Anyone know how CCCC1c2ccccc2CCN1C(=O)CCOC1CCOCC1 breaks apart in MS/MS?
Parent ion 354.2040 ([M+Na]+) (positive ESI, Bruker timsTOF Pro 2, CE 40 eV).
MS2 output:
high (>30%)	98.061 116.071 190.087
mid (5-30%)	80.051 81.035 83.050 85.066 88.077 94.066 110.061 134.097 140.071 162.092 168.103 198.113 207.113 248.141 250.156 322.177
